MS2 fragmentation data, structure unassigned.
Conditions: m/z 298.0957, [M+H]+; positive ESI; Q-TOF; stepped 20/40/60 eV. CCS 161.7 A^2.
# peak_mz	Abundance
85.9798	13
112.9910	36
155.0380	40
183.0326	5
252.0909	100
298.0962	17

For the [M+H]+ case the neutral comes to 298.0957 - 1.0073 = 297.0884 Da.
Taking C13H16ClN3O3 from the 36 candidates at 10 ppm (+1.4 ppm error, RDBE 7).
MS2 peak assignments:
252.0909 C12H15ClN3O+, loss of formic acid (or H2O + CO) (CH2O2)
183.0326 C8H8ClN2O+, loss of C5H9NO2
155.0380 C7H8ClN2+, loss of C6H9NO3
112.9910 C4H2ClN2+, loss of C9H15NO3
Pretty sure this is (2R)-1-[5-chloro-2-(propan-2-yl)pyrimidine-4-carbonyl]pyrrolidine-2-carboxylic acid, C13H16ClN3O3, SMILES CC(C)c1ncc(Cl)c(C(=O)N2CCCC2C(=O)O)n1.
